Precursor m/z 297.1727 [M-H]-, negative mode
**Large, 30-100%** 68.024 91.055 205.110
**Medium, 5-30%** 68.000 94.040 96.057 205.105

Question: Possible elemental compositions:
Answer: C14H23FN4O2 (-1.8 ppm), C17H22N4O (+2.1 ppm), C13H27FO6 (+2.7 ppm); 17 CHNOPSFCl formulas within 10 ppm
Question: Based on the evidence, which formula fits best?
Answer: C17H22N4O
Question: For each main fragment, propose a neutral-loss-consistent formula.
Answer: 205.110 C10H13N4O-; 96.057 C4H6N3-; 94.040 C4H4N3-; 91.055 C7H7-; 68.024 C2H2N3-
Question: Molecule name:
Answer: N-(1-benzylcyclopentyl)-2-(1H-1,2,4-triazol-1-yl)propanamide
Question: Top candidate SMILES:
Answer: CC(C(=O)NC1(Cc2ccccc2)CCCC1)n1cncn1
Question: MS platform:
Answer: Bruker timsTOF Pro 2
Question: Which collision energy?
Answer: 40 eV
Question: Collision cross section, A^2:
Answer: 170.2
